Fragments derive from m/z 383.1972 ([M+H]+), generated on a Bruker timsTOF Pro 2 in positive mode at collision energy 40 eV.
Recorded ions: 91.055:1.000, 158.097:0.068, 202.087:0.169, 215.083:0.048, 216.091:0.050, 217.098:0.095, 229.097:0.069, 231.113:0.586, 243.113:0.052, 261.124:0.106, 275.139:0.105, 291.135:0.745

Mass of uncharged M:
382.1893
Precursor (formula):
C22H27N2O4+
Fragment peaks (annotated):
291.135 C15H19N2O4+; 275.139 C15H19N2O3+; 261.124 C14H17N2O3+; 231.113 C13H15N2O2+; 229.097 C13H13N2O2+; 217.098 C12H13N2O2+; 202.087 C12H12NO2+; 91.055 C7H7+
The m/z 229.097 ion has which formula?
C13H13N2O2+
Name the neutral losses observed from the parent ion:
C7H8 (toluene) to 291.135
Signature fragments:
91.055 = benzyl/tropylium
Neutral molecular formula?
C22H26N2O4
IHD?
11
Which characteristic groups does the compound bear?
alcohol, tertiary amine, carbamate, benzene ring
SMILES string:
O=C1OCCN1c1cccc2c1CCN(CC(O)COCc1ccccc1)C2
